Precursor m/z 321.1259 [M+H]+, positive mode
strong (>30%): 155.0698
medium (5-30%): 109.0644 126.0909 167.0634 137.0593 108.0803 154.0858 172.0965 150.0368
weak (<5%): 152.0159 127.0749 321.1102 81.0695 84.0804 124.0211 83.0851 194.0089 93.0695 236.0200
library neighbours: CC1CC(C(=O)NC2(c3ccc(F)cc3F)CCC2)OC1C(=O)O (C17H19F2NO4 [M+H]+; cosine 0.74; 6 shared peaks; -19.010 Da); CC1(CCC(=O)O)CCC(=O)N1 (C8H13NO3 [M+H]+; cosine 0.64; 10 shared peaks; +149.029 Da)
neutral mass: 320.1195
formula: C16H20N2O3S
fragments: 155.0698 C8H11O3+, 126.0909 C7H12NO+, 109.0644 C7H9O+
groups: lactone, amide, aniline nitrogen, benzene ring
smiles: Cc1cccc(NC(=S)NC(=O)CC2CC(C)(C)OC2=O)c1
instrument: Orbitrap ID-X
collision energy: NCE 30
